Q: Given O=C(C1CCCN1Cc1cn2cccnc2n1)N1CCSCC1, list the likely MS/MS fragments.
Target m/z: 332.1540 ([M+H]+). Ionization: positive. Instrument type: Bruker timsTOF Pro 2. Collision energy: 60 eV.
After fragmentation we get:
ProductMz          RelativeIntensity
79.0292            0.09
84.0811            0.07
88.0222            0.35
106.0404           0.04
116.0537           1.00
120.0563           0.22
132.0565           0.65
134.0741           0.04
